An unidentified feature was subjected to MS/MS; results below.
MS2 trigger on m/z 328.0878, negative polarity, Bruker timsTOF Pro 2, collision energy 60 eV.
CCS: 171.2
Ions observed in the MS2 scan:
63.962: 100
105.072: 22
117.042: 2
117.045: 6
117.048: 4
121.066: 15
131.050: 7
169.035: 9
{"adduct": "[M-H]-", "formula": "C15H15N5O2S", "smiles": "Cc1ccc(C)c(S(=O)(=O)Nc2ccccc2-n2cnnn2)c1"}
